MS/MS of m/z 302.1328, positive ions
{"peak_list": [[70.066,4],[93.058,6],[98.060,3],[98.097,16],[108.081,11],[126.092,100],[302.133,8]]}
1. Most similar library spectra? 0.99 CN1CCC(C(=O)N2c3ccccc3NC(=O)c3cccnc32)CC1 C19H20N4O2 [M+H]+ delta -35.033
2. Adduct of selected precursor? [M+H]+
3. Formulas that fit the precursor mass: C16H19N3OS (+2.1 ppm), C11H14F3N7 (-2.5 ppm), C13H17F2N3O3 (+5.7 ppm), C8H15F4N7O (-6.3 ppm), C8H18ClF2N7O (+8.6 ppm); 34 CHNOPSFCl formulas within 10 ppm
4. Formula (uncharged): C16H19N3OS
5. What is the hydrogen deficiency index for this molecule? 9
6. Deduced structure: c1ccccc1-c1cnc(NC(=O)C2CCN(C)CC2)s1
7. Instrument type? Bruker timsTOF Pro 2
8. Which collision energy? stepped 20/40/60 eV
9. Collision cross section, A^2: 174.9
